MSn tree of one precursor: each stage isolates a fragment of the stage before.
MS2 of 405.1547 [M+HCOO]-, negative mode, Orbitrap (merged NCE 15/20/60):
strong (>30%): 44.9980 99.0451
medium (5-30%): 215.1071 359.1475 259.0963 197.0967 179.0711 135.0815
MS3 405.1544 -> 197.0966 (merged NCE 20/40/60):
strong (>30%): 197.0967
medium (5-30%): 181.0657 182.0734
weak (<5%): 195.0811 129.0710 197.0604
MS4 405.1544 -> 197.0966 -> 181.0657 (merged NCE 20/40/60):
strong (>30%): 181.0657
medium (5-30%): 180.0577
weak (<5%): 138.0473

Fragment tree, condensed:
C21H25O8- -(C7H12O7)-> C14H13O- -(CH4)-> C13H9O-
{"formula": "C20H24O6", "class": "Lipids and lipid-like molecules > Prenol lipids > Terpene lactones", "smiles": "C1=C(C)C(OC(=O)C(C)=CC)C(O)C2C(=C)C(=O)OC2CC(C)=CC1=O"}
